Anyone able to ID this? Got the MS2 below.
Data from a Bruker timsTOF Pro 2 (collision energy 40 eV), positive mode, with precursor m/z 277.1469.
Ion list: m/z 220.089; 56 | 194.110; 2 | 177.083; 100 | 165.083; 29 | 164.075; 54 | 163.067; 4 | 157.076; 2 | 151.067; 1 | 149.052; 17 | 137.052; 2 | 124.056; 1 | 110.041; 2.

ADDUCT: [M+H]+
FORMULA: C14H17FN4O
SMILES: Cn1c(CCNC(=O)NC2CC2)nc2c(F)cccc21
